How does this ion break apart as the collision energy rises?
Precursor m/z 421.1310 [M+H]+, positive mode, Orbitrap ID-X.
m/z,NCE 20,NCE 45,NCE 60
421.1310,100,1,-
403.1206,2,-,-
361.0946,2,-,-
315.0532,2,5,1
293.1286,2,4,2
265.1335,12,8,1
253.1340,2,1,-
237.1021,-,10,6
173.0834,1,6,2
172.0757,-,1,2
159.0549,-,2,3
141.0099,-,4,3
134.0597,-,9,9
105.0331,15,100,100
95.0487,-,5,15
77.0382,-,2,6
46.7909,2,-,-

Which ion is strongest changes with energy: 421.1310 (C24H22ClN2O3+) at the low end, 105.0331 (C7H5O+) at the high end.
fragments: 265.1335 C17H17N2O+, 105.0331 C7H5O+, 95.0487 C6H7O+
formula: C24H21ClN2O3
smiles: O=C(COc1ccc(Cl)cc1)Nc1ccc2c(c1)N(C(=O)c1ccccc1)CCC2
